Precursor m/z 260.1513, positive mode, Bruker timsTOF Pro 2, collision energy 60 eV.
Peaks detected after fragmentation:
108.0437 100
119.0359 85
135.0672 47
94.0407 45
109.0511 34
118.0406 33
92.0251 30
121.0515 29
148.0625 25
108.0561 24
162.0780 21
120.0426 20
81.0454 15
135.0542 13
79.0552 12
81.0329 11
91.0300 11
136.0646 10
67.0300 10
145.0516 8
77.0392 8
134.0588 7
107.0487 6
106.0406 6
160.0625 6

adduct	[M+H]+
neutral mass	259.1433
precursor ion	C13H18N5O+
fragments	162.0780 C7H8N5+, 148.0625 C6H6N5+, 145.0516 C7H5N4+, 121.0515 C5H5N4+, 119.0359 C5H3N4+, 81.0329 C5H5O+, 79.0552 C6H7+, 77.0392 C6H5+
formula	C13H17N5O
smiles	c1nc(N2CCOCC3(CCC3)C2)c2[nH]cnc2n1
name	9-(7H-purin-6-yl)-6-oxa-9-azaspiro[3.6]decane
